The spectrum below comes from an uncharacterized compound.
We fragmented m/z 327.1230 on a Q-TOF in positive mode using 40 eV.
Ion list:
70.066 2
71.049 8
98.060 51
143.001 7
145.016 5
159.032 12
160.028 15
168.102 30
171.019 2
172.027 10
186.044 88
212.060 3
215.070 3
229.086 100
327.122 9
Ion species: [M+H]+. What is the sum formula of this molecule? C14H19ClN4O3. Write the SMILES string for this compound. COc1ncc(Cl)c(N2CCN(C(=O)C3CCCO3)CC2)n1.
